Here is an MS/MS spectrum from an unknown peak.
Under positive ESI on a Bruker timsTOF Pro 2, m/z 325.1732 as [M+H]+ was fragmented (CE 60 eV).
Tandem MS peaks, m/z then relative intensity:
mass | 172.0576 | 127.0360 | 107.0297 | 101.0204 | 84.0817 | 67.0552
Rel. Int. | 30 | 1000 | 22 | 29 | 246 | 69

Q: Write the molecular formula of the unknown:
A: C17H22F2N2O2
Q: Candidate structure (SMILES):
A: O=C(Cc1ccc(F)c(F)c1)NC1CCCC1N1CCC(O)C1
